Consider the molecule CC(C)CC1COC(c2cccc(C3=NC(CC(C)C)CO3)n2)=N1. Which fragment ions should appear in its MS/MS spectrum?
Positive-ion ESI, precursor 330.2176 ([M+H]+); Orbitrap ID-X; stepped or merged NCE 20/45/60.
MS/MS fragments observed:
{"masses": [55.0540, 83.0853, 121.0392, 130.0397, 148.0503, 149.0343, 160.0504, 174.0663, 221.1286, 230.1290, 330.2175], "heights": [44, 20, 5, 13, 2, 5, 3, 3, 3, 24, 100], "assignment": ["C4H7+", "C6H11+", "C6H5N2O+", "C7H4N3+", "C7H6N3O+", "", "C8H6N3O+", "C9H8N3O+", "", "C13H16N3O+", "C19H28N3O2+"]}
